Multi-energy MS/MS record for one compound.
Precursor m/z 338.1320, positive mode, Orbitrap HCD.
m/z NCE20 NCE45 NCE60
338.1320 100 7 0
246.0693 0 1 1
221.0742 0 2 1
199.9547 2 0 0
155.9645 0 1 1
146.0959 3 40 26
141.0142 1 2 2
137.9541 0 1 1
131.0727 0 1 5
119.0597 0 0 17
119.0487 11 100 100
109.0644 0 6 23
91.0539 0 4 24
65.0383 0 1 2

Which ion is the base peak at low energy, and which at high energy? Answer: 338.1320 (C19H20N3OS+) and 119.0487 (C8H7O+), respectively.
ADDUCT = [M+H]+
FRAGMENTS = 119.0487 C8H7O+, 91.0539 C7H7+
FORMULA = C19H19N3OS
SMILES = Cc1cccc(C(=O)Nc2nnc(-c3c(C)cc(C)cc3C)s2)c1
